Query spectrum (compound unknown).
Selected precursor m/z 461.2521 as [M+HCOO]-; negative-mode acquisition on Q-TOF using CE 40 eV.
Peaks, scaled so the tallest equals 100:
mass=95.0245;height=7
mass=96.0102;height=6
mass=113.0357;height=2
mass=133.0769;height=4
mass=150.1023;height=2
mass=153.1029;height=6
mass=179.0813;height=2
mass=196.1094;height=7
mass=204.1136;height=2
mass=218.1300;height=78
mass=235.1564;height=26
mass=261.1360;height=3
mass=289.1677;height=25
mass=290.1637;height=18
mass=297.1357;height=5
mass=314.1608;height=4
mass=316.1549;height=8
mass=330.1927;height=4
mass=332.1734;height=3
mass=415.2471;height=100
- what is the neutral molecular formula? C21H32N6O3
- Connectivity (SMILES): CC(C)NC(=O)c1cnn2c1CC(CNC(=O)CCc1nc(C(C)(C)C)no1)CC2
